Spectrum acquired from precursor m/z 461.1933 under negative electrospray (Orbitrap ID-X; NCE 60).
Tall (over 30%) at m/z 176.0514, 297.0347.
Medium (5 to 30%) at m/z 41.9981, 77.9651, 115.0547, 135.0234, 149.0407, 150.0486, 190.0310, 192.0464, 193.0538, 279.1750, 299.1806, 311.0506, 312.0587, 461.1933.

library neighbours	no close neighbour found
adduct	[M-H]-
formula	C24H31FN2O4S
rdbe	10
smiles	O=C(NS(=O)(=O)N1CCC1)c1cc(C2CC2)c(OCC23CC4CC(CC(C4)C2)C3)cc1F
